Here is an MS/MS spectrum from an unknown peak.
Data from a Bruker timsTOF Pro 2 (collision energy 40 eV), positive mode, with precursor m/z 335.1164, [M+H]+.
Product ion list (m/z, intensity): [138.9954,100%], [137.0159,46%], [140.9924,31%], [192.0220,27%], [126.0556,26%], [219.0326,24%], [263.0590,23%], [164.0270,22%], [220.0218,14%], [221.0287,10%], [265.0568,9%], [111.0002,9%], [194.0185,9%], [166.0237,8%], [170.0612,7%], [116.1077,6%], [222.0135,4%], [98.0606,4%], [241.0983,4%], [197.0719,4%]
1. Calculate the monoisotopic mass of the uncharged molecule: 334.1084
2. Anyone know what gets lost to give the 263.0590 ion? C4H8O
3. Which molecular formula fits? C17H19ClN2O3
4. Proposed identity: 2-[2-(4-chlorophenyl)-1,3-oxazol-4-yl]-1-(3,3-dimethylmorpholin-4-yl)ethan-1-one
5. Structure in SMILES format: CC1(C)COCCN1C(=O)Cc1coc(-c2ccc(Cl)cc2)n1
